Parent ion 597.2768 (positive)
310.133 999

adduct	[2M+Na]+
formula	C16H18FN3O
instrument	Bruker timsTOF Pro 2
collision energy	40 eV
ccs	237.4
